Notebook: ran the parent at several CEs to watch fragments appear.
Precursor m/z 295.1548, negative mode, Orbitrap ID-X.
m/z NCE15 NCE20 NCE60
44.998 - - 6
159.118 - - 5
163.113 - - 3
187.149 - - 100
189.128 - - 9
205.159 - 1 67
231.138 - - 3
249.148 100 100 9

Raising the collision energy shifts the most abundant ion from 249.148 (C15H21O3-) to 187.149 (C14H19-).
- Selected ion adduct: [M+HCOO]-
- Which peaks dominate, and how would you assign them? 249.148 C15H21O3-; 205.159 C14H21O-; 187.149 C14H19-
- Formula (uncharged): C15H22O3
- Class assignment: Prenol lipids / Sesquiterpenoids
- Translate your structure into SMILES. CC1CCC2C(C(=O)O)=CC3(O)CC(C)(C)CC123
